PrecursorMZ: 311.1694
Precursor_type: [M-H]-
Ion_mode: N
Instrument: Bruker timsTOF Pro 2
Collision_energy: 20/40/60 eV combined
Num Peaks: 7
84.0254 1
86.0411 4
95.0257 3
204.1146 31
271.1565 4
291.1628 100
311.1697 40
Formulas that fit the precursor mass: C15H22F2N4O (+1.6 ppm), C15H30F2S2 (+3.1 ppm), C18H21FN4 (+5.3 ppm); 24 CHNOPSFCl formulas within 10 ppm
Composition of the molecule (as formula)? C15H22F2N4O
Peak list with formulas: 291.1628 C15H20FN4O-, 271.1565 C15H19N4O-, 204.1146 C11H14N3O-, 86.0411 C4H5FN-
Losses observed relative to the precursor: FH (hydrogen fluoride) to 291.1628
Functional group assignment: urea; pyrrolidine; pyrazole
Resolved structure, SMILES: Cn1cc(NC(=O)N2CCC(F)(F)C2)c(C2CCCCC2)n1
